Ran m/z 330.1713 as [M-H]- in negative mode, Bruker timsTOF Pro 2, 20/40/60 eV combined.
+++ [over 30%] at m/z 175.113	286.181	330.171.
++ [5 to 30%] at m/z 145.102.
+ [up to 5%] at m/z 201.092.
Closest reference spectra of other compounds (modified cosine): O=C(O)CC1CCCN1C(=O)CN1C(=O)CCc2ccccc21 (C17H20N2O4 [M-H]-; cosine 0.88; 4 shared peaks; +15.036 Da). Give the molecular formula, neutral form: C19H25NO4. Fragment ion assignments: 286.181 C18H24NO2-, 175.113 C12H15O-, 145.102 C11H13-. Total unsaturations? 8. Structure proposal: c1ccc(C)c(C2(C(=O)N3CCCC3CC(=O)O)CCOCC2)c1.
